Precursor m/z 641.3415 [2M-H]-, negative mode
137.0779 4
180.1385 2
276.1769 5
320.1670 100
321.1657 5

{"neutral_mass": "321.1740", "formula": "C18H24FNO3", "fragments": "320.1670 C18H23FNO3-; 276.1769 C17H23FNO-", "name": "3-{1-[2-(4-fluorophenyl)-2-methylpropanoyl]piperidin-3-yl}propanoic acid", "smiles": "C1C(CCC(=O)O)CCCN1C(=O)C(C)(C)c1ccc(F)cc1", "instrument": "Bruker timsTOF Pro 2", "collision_energy": "60 eV", "ccs": "250.2"}
